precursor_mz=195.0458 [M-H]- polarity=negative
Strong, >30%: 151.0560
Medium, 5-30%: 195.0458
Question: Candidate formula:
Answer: C10H9FO3
Question: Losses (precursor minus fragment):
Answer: CO2 (carbon dioxide) to 151.0560
Question: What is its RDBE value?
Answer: 6
Question: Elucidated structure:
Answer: C1Oc2ccc(F)cc2CC1C(=O)O
Question: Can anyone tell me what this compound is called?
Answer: 6-Fluorochroman-3-carboxylic acid
Question: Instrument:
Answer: Orbitrap ID-X
Question: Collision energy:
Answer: NCE 15
